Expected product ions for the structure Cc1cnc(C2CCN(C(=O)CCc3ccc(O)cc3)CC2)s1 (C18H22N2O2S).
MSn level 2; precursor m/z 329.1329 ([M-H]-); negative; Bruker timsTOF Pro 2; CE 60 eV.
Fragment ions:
abundant (above 30% of base peak) | 80.051 [C5H6N-], 84.046 [C4H6NO-], 98.008 [C4H4NS-], 109.078, 151.088, 179.066 [C9H11N2S-]
less abundant (5-30%) | 72.045 [C3H6NO-], 118.066 [C8H8N-], 147.092, 150.037 [C8H8NS-], 152.054 [C8H10NS-], 181.080 [C9H13N2S-]
